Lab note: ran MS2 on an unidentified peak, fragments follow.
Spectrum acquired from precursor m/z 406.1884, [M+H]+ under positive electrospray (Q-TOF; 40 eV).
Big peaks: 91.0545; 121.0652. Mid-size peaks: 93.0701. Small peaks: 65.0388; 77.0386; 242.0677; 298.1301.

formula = C22H23N5O3
smiles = c1ccc(-c2nc3c(c(=O)[nH]c(=O)n3CCCC)n2Cc2ccccc2OC)nc1
